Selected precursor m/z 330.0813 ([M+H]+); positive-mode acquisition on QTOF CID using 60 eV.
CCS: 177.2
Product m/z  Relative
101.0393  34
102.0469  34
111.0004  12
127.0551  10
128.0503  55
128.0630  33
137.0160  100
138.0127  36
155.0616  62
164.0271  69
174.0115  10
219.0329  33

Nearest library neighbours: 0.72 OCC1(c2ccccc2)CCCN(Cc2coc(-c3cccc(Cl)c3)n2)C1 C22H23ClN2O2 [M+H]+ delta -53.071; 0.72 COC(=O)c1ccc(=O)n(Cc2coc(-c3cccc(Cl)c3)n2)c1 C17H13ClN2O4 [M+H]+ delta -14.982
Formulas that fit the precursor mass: C17H13ClFN3O (+2.8 ppm), C9H17ClF5N3S (-3.5 ppm), C12H22Cl2NO3P (+7.9 ppm), C14H13F2NO6 (+8.9 ppm); 72 CHNOPSFCl formulas within 10 ppm
Formula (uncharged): C17H13ClFN3O
Precursor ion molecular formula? C17H14ClFN3O+
What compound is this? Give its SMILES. Cc1c(C(=O)Nc2ccccc2F)n[nH]c1-c1ccc(Cl)cc1
